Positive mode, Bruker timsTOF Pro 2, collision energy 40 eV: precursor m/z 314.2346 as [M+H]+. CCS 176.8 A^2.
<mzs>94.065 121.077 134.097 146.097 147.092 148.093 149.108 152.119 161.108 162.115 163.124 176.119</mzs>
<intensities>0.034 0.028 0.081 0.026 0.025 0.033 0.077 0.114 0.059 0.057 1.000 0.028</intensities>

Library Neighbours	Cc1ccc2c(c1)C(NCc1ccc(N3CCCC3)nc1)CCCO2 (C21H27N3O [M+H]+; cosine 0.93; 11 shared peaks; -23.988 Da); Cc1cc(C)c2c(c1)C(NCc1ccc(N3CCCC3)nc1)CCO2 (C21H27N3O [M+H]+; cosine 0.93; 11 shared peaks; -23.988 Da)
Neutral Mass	313.2266
Formula	C18H27N5
Fragments	163.124 C10H15N2+; 152.119 C8H14N3+; 134.097 C9H12N+
Smiles	CCC(NCc1ccc(N2CCCC2)nc1)c1cnn(CC)c1
